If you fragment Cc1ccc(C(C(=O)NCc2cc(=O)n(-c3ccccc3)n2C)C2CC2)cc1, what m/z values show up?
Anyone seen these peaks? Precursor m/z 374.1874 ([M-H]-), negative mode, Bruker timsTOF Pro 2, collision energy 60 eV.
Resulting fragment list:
82.030	41	C4H4NO-
92.051	999	C6H6N-
107.024	52	C5H3N2O-
109.042	22	C5H5N2O-
116.051	104	C8H6N-
117.046	131
119.059	63
136.029	85	C6H4N2O2-
185.072	34	C11H9N2O-
202.097	30
CCS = 205.9
